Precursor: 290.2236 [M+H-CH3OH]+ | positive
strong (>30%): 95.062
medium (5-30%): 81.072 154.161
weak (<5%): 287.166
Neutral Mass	321.2416
Candidate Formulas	C18H31N3O2 (+2.8 ppm), C17H36ClNO2 (-2.9 ppm), C11H28FN9O (+7.6 ppm); 10 CHNOPSFCl formulas within 10 ppm
Formula	C18H31N3O2
Fragments	154.161 C10H20N+; 95.062 C5H7N2+; 81.072 C6H9+
Smiles	O=C(CCc1cnn(C)c1)N(CCCC)C1CCCCC1OC
Instrument	Bruker timsTOF Pro 2
Collision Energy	60 eV
Ccs	168.3
